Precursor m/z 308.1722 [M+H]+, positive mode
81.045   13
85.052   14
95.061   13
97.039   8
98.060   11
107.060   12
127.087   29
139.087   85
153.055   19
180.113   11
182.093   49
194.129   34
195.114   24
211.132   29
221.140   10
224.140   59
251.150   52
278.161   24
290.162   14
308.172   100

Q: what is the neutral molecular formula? C14H21N5O3. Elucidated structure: C1(c2cnn(CCOC)c2)OCCC1NCc1nonc1C. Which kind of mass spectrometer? Bruker timsTOF Pro 2. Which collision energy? 20/40/60 eV combined. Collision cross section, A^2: 166.7.
